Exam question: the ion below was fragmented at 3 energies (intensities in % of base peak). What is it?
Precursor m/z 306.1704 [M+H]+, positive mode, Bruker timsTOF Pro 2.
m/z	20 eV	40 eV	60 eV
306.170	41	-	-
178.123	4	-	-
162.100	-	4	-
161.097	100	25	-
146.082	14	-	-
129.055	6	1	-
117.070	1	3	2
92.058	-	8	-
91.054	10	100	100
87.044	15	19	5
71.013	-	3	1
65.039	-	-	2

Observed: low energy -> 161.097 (C11H13O+) base peak; high energy -> 91.054 (C7H7+) base peak.
fragments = 161.097 C11H13O+, 146.082 C6H12NO3+, 91.054 C7H7+, 87.044 C4H7O2+
formula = C17H23NO4
smiles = O=C(CC1OCCCO1)NC(c1ccccc1)C1CCCO1
